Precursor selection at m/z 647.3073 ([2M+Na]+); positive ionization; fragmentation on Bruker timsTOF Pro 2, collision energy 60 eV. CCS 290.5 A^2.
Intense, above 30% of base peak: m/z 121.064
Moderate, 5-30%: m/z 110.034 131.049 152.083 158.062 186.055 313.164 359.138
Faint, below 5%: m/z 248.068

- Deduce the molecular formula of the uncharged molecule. C17H20N4O2
- Which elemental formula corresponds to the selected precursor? C34H40N8NaO4+
- Which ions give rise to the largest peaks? 186.055 C11H8NO2+; 158.062 C10H8NO+; 152.083 C7H10N3O+; 131.049 C9H7O+; 110.034 C4H4N3O+
- What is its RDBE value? 10
- SMILES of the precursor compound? CC(C)n1cc(NC(=O)N(C)Cc2cc3ccccc3o2)cn1
